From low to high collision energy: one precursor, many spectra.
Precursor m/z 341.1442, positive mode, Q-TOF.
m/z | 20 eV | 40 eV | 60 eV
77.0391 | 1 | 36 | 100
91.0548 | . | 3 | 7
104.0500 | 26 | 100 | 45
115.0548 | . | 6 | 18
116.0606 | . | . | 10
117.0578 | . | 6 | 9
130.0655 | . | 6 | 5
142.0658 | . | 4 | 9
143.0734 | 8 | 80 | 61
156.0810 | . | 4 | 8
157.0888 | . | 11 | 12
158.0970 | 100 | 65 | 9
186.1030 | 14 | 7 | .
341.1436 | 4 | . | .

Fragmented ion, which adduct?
[M+H]+
Give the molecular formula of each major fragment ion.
186.1030 C11H12N3+, 77.0391 C6H5+
What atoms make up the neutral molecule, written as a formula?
C18H20N4OS
Candidate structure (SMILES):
CC(C)(NC(=O)CCc1ccsc1)c1cn(-c2ccccc2)nn1
